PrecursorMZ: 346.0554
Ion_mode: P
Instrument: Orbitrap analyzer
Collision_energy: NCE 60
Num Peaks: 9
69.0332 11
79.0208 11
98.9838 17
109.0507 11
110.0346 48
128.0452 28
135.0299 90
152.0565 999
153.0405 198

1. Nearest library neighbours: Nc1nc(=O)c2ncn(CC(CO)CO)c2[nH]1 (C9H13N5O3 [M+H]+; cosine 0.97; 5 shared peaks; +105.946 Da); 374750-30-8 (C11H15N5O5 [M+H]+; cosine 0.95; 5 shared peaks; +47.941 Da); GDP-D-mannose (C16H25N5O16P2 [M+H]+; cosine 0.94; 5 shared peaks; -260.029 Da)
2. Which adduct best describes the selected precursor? [M+H]+
3. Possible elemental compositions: C12H7F4N5O3 (-1.1 ppm), C10H12N5O7P (+2.0 ppm), C10H20NO6PS2 (+3.4 ppm), C13H11N7OS2 (+4.3 ppm); 55 CHNOPSFCl formulas within 5 ppm
4. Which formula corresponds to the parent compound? C10H12N5O7P
5. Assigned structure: NC1=NC(=O)C2N=CN(C3OC4COP(=O)(O)OC4C3O)C2=N1
